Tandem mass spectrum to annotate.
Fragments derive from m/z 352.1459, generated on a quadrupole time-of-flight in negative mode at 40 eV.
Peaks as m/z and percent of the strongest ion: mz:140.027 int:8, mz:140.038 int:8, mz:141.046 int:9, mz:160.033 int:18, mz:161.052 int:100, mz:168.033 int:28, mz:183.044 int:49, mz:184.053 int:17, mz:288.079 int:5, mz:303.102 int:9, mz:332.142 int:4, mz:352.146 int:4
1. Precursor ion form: [M-H]-
2. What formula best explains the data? C20H20FN3O2
3. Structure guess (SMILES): CCOc1cccc(C(C)NC(=O)c2c[nH]nc2-c2ccccc2F)c1
